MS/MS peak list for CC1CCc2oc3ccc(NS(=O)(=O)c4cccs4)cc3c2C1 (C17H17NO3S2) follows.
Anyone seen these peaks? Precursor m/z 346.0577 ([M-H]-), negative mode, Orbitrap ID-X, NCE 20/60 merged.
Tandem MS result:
81.9876 | 0.04 "C4H2S-"; 82.9954 | 0.18 "C4H3S-"; 96.9985 | 0.22; 146.9574 | 0.02 "C4H3O2S2-"; 240.0478 | 0.03; 304.0100 | 0.26 "C14H10NO3S2-"; 346.0574 | 1.00 "C17H16NO3S2-"
